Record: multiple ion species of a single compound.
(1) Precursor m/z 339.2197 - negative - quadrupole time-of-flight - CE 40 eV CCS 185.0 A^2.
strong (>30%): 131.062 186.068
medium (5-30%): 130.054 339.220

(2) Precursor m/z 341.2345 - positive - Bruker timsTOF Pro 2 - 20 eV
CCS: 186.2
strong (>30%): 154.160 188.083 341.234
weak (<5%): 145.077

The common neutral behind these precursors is 340.2270 from 339.2197 as [M-H]-, 340.2272 from 341.2345 as [M+H]+.
Formula	C20H28N4O
Fragments	from the [M-H]- precursor, 186.068 C10H8N3O-; 131.062 C8H7N2-; 130.054 C8H6N2-
Smiles	c1ccc2nc(CCNC(=O)N3CC4(C)CC3CC(C)(C)C4)[nH]c2c1
Name	N-[2-(1H-1,3-benzodiazol-2-yl)ethyl]-1,3,3-trimethyl-6-azabicyclo[3.2.1]octane-6-carboxamide
